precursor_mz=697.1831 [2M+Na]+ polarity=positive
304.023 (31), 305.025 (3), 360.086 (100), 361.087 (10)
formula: C14H18F3NO3S
rdbe: 5
instrument: Bruker timsTOF Pro 2
collision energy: stepped 20/40/60 eV
ccs: 239.9
